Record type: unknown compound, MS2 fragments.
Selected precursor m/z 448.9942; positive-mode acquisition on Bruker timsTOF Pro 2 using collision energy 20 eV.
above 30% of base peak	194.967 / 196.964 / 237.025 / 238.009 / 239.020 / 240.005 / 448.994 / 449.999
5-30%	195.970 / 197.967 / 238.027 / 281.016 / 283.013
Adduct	[M+H]+
Formula	C20H14Cl2N2O2S2
Smiles	O=C(NCCNC(=O)c1sc2ccccc2c1Cl)c1sc2ccccc2c1Cl
